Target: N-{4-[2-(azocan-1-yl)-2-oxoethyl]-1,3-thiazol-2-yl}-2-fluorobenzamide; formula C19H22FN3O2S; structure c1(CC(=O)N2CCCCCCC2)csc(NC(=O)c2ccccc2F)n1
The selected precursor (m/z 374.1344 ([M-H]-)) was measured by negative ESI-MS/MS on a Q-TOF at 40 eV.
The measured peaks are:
over 30%: m/z 95.030,163.031,210.096,214.020,241.007,354.128,374.133
5 to 30%: m/z 75.024,173.018,176.004,177.012,183.056,189.012,213.012,215.028,243.024,278.096,312.117
up to 5%: m/z 242.018
